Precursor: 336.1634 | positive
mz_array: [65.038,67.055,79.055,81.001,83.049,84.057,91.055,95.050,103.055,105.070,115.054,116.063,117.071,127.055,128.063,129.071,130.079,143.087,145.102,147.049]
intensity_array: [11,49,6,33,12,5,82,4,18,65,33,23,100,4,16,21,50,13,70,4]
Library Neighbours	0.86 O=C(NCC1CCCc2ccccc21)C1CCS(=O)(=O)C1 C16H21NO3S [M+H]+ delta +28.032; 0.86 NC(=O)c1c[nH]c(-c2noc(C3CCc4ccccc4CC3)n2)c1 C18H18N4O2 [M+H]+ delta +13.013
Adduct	[M+H]+
Neutral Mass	335.1555
Formula	C18H25NO3S
Precursor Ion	C18H26NO3S+
Diagnostic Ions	91.055 = benzyl/tropylium
Groups	amide, sulfone, benzene ring
Smiles	C1(CC(=O)NC2(C)CCc3ccccc3C2)(CS(C)(=O)=O)CC1
Name	2-[1-(methanesulfonylmethyl)cyclopropyl]-N-(2-methyl-1,2,3,4-tetrahydronaphthalen-2-yl)acetamide
Instrument	Bruker timsTOF Pro 2
Collision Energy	60 eV
Ccs	174.6
